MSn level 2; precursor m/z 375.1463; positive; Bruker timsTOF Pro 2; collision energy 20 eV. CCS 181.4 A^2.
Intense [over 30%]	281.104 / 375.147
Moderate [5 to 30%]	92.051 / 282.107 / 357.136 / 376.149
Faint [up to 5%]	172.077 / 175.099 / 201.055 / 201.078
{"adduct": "[M+H]+", "candidate_formulas": "C20H23ClN2O3 (-1.9 ppm), C12H20FN8O3P (+2.7 ppm), C21H18N4O3 (+3.0 ppm), C13H28ClN2O6P (+4.5 ppm); 104 CHNOPSFCl formulas within 10 ppm", "formula": "C21H18N4O3", "precursor_ion": "C21H19N4O3+", "smiles": "O=C(Nc1ccn(Cc2cccnc2)n1)c1occc1COc1ccccc1"}
